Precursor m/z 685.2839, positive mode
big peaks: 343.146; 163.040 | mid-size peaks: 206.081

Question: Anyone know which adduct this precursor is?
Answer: [2M+H]+
Question: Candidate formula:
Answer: C19H19FN2O3
Question: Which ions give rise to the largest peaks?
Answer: 343.146 C19H20FN2O3+, 206.081 C11H12NO3+
Question: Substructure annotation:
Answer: amide, secondary amine, benzene ring, piperazine, aryl fluoride
Question: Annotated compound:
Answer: 1-(2,3-dihydro-1,4-benzodioxine-5-carbonyl)-2-(3-fluorophenyl)piperazine
Question: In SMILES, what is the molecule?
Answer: O=C(c1cccc2c1OCCO2)N1CCNCC1c1cccc(F)c1
Question: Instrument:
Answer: Bruker timsTOF Pro 2
Question: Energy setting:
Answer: stepped 20/40/60 eV
Question: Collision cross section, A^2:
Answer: 251.9
